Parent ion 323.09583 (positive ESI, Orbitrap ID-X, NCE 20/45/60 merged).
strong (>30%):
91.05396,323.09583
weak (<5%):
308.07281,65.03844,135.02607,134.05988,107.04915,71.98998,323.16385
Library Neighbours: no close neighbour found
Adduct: [M+H]+
Formula: C17H14N4OS
Rdbe: 13
Smiles: COc1ccccc1-c1nnc2sc(Cc3ccccc3)nn12
Name: 6-benzyl-3-(2-methoxyphenyl)[1,2,4]triazolo[3,4-b][1,3,4]thiadiazole
